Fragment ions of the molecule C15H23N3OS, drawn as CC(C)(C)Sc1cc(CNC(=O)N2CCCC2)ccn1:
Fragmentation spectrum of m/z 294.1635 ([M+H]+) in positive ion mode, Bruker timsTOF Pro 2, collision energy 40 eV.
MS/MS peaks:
72.082   7 [C4H10N+]
98.061   2 [C5H8NO+]
133.040   7 [C7H5N2O+]
139.033   3 [C6H7N2S+]
167.028   100 [C7H7N2OS+]
238.102   4 [C11H16N3OS+]
Ion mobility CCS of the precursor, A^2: 172.7
